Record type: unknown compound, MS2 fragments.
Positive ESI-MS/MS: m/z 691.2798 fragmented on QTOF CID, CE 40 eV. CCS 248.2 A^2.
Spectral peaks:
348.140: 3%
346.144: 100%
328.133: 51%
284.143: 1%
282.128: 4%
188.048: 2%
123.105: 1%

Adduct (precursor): [2M+H]+. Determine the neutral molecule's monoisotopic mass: 345.1358. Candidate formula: C14H23N3O5S. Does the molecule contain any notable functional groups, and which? carboxylic acid; alcohol; sulfonamide; piperidine; imidazole. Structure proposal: c1c(S(=O)(=O)N2CCC(O)(C(C)(C)C(=O)O)CC2)nc(C)n1C.
